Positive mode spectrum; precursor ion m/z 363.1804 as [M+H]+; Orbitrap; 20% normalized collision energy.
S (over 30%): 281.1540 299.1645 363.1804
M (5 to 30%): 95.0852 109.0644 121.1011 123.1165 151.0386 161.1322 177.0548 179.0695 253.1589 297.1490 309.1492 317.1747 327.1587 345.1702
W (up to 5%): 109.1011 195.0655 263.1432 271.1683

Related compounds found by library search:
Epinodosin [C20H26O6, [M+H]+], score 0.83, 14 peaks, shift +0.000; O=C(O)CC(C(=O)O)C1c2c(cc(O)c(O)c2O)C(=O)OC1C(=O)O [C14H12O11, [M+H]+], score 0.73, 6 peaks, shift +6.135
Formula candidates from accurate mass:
C20H26O6 (+0.5 ppm), C11H20F2N10O2 (-2.1 ppm), C15H27ClF4N2O (-4.6 ppm); 34 CHNOPSFCl formulas within 5 ppm
Determine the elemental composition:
C20H26O6
Q: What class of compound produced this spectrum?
Lipids and lipid-like molecules > Prenol lipids
Suggested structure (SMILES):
C123COC(O)C1C(C)(C)CCC2OC(=O)C12C(=O)C(=C)C(CCC13)C2O
Common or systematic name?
Enmein, 13-deoxy-19-hydroxy-, (19R)-
